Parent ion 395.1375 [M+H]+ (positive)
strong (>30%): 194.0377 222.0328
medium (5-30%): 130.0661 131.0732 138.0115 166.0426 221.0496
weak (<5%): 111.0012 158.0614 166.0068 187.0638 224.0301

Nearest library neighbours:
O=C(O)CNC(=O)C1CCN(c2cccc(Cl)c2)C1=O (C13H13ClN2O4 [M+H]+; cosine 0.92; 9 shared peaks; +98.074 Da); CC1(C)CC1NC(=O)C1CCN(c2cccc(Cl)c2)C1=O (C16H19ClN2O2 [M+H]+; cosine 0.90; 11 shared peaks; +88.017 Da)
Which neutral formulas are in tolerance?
C19H23ClN2O5 (+1.7 ppm), C14H23ClF4N2O4 (+5.0 ppm), C16H23N6O2PS (-9.8 ppm); 155 CHNOPSFCl formulas within 10 ppm
Which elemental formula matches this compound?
C19H23ClN2O5
Interpreted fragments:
221.0496 C11H10ClN2O+; 194.0377 C10H9ClNO+; 166.0426 C9H9ClN+; 166.0068 C8H5ClNO+; 138.0115 C7H5ClN+; 131.0732 C9H9N+; 130.0661 C9H8N+; 111.0012 C6H4Cl+
Assign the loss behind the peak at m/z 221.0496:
C8H14O4
Substructures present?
carboxylic acid, amide, lactam, benzene ring, aryl chloride
2D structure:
O=C(O)CCN(C(=O)C1CCN(c2ccc(Cl)cc2)C1=O)C1CCOCC1
Which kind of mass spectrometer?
Bruker timsTOF Pro 2
CE:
60 eV
CCS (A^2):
195.4
